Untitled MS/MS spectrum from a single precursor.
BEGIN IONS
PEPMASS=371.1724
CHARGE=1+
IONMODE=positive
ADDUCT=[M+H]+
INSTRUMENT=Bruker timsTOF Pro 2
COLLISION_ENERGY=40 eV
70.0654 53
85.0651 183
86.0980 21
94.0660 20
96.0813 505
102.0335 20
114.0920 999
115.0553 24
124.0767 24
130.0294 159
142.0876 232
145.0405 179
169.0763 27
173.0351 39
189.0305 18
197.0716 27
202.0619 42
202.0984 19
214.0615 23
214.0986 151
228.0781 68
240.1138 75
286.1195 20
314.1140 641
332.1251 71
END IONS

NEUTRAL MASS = 370.1641
PRECURSOR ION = C19H23N4O4+
FRAGMENTS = 314.1140 C16H16N3O4+; 214.0986 C12H12N3O+; 145.0405 C8H5N2O+; 142.0876 C7H12NO2+; 130.0294 C8H4NO+; 114.0920 C6H12NO+; 96.0813 C6H10N+; 85.0651 C5H9O+
FORMULA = C19H22N4O4
RDBE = 11
GROUPS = amide, lactam, alcohol, benzene ring
SMILES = C(c1nc(-c2cccc(C(=O)NCC=C)c2)no1)N1CCCCC(O)C1=O
